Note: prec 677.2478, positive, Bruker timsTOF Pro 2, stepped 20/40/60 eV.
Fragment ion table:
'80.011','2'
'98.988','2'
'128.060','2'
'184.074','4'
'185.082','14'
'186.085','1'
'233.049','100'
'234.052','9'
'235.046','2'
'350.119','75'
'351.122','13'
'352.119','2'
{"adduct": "[2M+Na]+", "neutral_mass": "327.1293", "formula": "C19H21NO2S", "fragments": "350.119 C19H21NNaO2S+; 184.074 C10H11NNaO+", "groups": "amide, benzene ring", "name": "N-methyl-N-phenyl-2-(3-phenylprop-2-ene-1-sulfinyl)propanamide", "smiles": "CC(C(=O)N(C)c1ccccc1)S(=O)CC=Cc1ccccc1"}
